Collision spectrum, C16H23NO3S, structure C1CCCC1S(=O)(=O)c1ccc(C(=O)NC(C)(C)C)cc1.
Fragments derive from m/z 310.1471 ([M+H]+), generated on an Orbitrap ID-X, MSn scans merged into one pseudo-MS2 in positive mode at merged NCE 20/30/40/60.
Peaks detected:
| m/z | rel. int. |
|---|---|
| 254.085 | 999 |
| 121.052 | 632 |
| 186.022 | 544 |
| 104.026 | 260 |
| 168.995 | 134 |
| 121.028 | 130 |
| 105.033 | 107 |
| 78.046 | 100 |
| 250.048 | 94 |
| 153.042 | 78 |
| 76.031 | 75 |
| 79.054 | 66 |
| 125.005 | 65 |
| 143.016 | 61 |
| 57.070 | 57 |
| 44.013 | 56 |
| 168.011 | 55 |
| 50.015 | 54 |
| 95.049 | 47 |
| 79.021 | 39 |
